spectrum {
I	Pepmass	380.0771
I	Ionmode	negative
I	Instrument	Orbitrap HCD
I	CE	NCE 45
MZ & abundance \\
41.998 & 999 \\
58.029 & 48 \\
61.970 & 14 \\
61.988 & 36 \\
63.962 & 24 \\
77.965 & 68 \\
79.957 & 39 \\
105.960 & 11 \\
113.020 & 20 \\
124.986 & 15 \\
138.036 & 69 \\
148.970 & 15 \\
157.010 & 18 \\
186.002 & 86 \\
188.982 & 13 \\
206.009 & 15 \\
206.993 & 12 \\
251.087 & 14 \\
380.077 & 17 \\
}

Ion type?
[M-H]-
Write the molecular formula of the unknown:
C18H17F2NO4S
Which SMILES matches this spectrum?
O1CCc2ccccc2C1CC(=O)NS(=O)(=O)Cc1cccc(F)c1F
